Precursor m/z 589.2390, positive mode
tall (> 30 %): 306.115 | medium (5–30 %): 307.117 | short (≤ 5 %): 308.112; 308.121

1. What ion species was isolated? [2M+Na]+
2. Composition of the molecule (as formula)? C14H21NO3S
3. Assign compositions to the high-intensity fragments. 306.115 C14H21NNaO3S+
4. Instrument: Bruker timsTOF Pro 2
5. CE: 60 eV
6. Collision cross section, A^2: 247.2
